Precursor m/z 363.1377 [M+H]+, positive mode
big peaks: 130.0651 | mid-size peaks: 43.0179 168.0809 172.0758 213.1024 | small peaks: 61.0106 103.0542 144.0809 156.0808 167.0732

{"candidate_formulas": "C14H25ClF2O6 (-1.0 ppm), C18H22N2O4S (+1.1 ppm), C21H18F4O (+2.9 ppm), C11H16F6N6O (+4.0 ppm), C15H20F2N2O6 (+4.1 ppm); 51 CHNOPSFCl formulas within 5 ppm", "formula": "C18H22N2O4S", "fragments": "213.1024 C13H13N2O+, 172.0758 C11H10NO+, 144.0809 C10H10N+, 130.0651 C9H8N+, 43.0179 C2H3O+", "class": "Amino acids, peptides, and analogues", "smiles": "COC(=O)C(CCSC)NC(=O)Cn1cc(C(C)=O)c2ccccc21", "instrument": "Orbitrap ID-X", "collision_energy": "NCE 60%"}
